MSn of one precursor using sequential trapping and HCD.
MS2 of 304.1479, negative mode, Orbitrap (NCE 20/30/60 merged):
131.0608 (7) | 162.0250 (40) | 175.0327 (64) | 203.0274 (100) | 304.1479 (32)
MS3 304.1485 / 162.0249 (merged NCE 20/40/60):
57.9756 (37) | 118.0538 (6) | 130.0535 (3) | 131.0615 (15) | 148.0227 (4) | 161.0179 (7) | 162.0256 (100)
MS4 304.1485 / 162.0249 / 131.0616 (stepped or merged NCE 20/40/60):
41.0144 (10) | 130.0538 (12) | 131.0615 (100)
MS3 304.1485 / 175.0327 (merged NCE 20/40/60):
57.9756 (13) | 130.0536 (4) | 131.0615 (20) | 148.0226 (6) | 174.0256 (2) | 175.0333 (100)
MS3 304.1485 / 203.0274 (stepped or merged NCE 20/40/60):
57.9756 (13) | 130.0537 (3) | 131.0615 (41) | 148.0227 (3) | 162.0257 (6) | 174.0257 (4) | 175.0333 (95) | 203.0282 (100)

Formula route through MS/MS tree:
C16H22N3OS-, minus C8H16NO gives C8H6N2S-
C16H22N3OS-, minus C7H15NO gives C9H7N2S-
C16H22N3OS-, minus C6H15N gives C10H7N2OS-
PRECURSOR_TYPE: [M-H]-
Neutral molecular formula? C16H23N3OS
What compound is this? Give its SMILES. Cc1ccc2nc(SCC(=O)N(C(C)C)C(C)C)[nH]c2c1
